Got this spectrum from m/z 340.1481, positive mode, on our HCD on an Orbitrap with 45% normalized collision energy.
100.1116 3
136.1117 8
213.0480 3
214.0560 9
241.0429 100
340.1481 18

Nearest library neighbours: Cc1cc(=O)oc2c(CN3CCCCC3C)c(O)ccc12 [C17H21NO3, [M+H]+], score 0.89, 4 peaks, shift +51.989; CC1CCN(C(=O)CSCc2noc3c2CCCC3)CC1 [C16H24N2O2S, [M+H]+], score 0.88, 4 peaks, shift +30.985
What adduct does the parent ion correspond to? [M+H]+
Formulas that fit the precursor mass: C19H21N3OS (+0.9 ppm), C11H22F5N3OS (+1.3 ppm), C16H22FN3O2S (-2.5 ppm), C11H25N5O3S2 (+2.8 ppm), C17H26NO2PS (-4.0 ppm); 24 CHNOPSFCl formulas within 5 ppm
Elemental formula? C19H21N3OS
Formula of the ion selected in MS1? C19H22N3OS+
MS2 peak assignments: 241.0429 C13H9N2OS+, 214.0560 C12H10N2S+, 100.1116 C6H14N+
Top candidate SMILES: C1CC(C)CCN1C(=O)Cc1csc2nc(-c3ccccc3)cn12
